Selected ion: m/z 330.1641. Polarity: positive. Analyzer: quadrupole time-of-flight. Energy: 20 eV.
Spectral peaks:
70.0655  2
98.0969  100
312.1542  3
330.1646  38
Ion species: [M+H]+. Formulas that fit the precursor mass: C18H23N3OS (+1.9 ppm), C16H25FNO3P (+3.7 ppm), C8H18F3N9O2 (+9.9 ppm); 40 CHNOPSFCl formulas within 10 ppm. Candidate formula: C18H23N3OS. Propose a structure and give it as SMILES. Cc1ccc(C(=O)Nc2ccccc2NC2CCN(C)CC2)s1.
